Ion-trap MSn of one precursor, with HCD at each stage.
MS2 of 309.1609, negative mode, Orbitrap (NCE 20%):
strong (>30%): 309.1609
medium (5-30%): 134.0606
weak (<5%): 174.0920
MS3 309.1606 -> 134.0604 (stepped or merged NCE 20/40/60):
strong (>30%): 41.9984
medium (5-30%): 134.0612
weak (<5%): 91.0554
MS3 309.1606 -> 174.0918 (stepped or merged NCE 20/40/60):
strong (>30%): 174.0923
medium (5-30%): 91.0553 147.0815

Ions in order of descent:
C19H21N2O2- -(C11H13NO)-> C8H8NO-
C19H21N2O2- -(C8H9NO)-> C11H12NO-
What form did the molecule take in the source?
[M-H]-
What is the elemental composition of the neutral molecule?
C19H22N2O2
Proposed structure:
Cc1ccccc1C(=O)NCC(C)NC(=O)c1ccccc1C
